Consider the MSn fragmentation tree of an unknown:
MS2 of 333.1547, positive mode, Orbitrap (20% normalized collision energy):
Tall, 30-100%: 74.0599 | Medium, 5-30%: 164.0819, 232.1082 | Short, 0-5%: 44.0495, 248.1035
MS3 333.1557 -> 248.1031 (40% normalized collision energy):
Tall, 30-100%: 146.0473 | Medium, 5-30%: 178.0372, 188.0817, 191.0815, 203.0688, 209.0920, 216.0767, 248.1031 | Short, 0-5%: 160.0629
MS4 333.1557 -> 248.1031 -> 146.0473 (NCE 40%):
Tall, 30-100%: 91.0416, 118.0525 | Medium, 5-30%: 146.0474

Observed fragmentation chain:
C16H21N4O4+ -(C4H7NO)-> C12H14N3O3+ -(C4H8NO2)-> C8H6N2O+
{"adduct": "[M+H]+", "formula": "C16H20N4O4", "name": "2-amino-N-{4-[(5-cyclopropyl-1,2,4-oxadiazol-3-yl)methoxy]phenyl}-3-methoxypropanamide", "smiles": "COCC(N)C(=O)Nc1ccc(OCc2noc(C3CC3)n2)cc1"}
